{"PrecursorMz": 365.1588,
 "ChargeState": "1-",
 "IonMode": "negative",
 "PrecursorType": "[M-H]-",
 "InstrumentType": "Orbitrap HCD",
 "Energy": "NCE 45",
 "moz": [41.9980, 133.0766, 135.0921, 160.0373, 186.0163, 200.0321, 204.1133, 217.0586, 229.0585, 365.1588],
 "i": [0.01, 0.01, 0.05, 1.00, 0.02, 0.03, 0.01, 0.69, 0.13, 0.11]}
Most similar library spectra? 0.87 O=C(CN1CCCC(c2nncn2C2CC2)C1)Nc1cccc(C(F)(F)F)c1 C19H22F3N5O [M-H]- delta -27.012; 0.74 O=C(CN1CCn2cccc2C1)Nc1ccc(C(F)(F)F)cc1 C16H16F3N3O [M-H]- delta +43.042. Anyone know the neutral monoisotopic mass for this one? 366.1667. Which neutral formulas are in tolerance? C12H23FN6O6 (-0.6 ppm), C15H28ClFN4OS (+1.2 ppm), C18H21F3N4O (-1.8 ppm), C13H27FN6OS2 (-3.0 ppm); 35 CHNOPSFCl formulas within 5 ppm. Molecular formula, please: C18H21F3N4O. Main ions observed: 160.0373 C7H5F3N-, 135.0921 C8H11N2-. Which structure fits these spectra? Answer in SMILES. Cn1nccc1C1CCCN(CC(=O)Nc2cccc(C(F)(F)F)c2)C1.
